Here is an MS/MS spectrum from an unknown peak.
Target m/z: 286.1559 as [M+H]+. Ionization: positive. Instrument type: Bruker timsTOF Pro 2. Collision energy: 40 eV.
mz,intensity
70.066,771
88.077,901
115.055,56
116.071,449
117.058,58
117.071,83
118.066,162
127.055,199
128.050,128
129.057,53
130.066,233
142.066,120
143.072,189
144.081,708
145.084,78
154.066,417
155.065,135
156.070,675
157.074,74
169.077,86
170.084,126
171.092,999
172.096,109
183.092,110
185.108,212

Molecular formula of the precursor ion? C16H20N3O2+. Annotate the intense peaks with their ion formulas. 185.108 C12H13N2+; 171.092 C11H11N2+; 156.070 C10H8N2+; 154.066 C11H8N+; 128.050 C9H6N+; 116.071 C5H10NO2+; 88.077 C4H10NO+; 70.066 C4H8N+. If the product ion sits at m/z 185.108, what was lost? C4H7NO2. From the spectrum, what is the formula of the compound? C16H19N3O2. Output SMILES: CCC(C(=O)O)N1CCc2c(cnn2-c2ccccc2)C1. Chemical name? 2-{1-phenyl-1H,4H,5H,6H,7H-pyrazolo[4,3-c]pyridin-5-yl}butanoic acid.
